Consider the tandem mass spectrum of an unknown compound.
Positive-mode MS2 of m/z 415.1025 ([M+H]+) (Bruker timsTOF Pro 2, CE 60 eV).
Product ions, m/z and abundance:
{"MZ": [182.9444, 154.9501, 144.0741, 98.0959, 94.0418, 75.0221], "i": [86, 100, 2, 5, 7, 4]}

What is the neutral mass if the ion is [M+H]+? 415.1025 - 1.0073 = 414.0952 Da.
Allowing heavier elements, C21H23BrN2O2 fits at +2.3 ppm (RDBE 11).
Fragment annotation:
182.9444 C7H4BrO+, loss of C14H20N2O
154.9501 C6H4Br+, loss of C15H20N2O2
98.0959 C6H12N+, loss of C15H12BrNO2
94.0418 C6H6O+, loss of C15H18BrN2O
75.0221 C6H3+, loss of C15H21BrN2O2
For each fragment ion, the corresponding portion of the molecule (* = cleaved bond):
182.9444 *C(=O)c1ccc(Br)cc1
154.9501 *c1ccc(Br)cc1
The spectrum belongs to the C21H23BrN2O2 compound CCc1ccc(NC(=O)C2CCN(C(=O)c3ccc(Br)cc3)CC2)cc1.
